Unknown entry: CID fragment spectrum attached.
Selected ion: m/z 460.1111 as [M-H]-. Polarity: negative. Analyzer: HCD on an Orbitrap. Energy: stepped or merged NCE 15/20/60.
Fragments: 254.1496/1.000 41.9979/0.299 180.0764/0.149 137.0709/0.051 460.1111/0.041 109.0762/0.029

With [M-H]- as the ion type, we get M = 460.1111 + 1.0073 = 461.1184.
Accurate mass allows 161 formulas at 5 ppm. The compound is C19H25ClFN3O5S (-0.8 ppm, 8 rings plus double bonds).
Which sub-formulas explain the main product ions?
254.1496 C12H20N3O3-, loss of C7H4ClFO2S
180.0764 C8H10N3O2-, loss of C11H14ClFO3S
137.0709 C7H9N2O-, loss of C12H15ClFNO4S
41.9979 CNO-, loss of C18H24ClFN2O4S; cyanate
Matched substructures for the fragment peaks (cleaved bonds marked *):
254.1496 *c1nnc(C(NC(=O)OC(C)(C)C)C(C)CC)o1
180.0764 *C(=O)NC(c1nnc(*)o1)C(C)CC
137.0709 *c1nnc(C(*)C(C)CC)o1
Structure: CCC(C)C(NC(=O)OC(C)(C)C)c1nnc(S(=O)(=O)Cc2c(F)cccc2Cl)o1 (C19H25ClFN3O5S).
Is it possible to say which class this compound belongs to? Benzene and substituted derivatives / Halobenzenes
